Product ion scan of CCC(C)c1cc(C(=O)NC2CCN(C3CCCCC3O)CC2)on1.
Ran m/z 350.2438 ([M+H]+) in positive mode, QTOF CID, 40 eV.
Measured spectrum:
#Product m/z | I(rel) [%]
79.0547 | 10
81.0705 | 28
84.0813 | 54
110.0969 | 7
112.1125 | 9
124.0762 | 14
152.0712 | 15
164.1439 | 31
165.0666 | 10
179.0821 | 9
180.1388 | 9
181.1707 | 17
182.1545 | 100
207.1500 | 20
221.1289 | 26
235.1448 | 13
252.1709 | 9
276.1711 | 65
332.2344 | 40
350.2451 | 31
CCS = 194.0
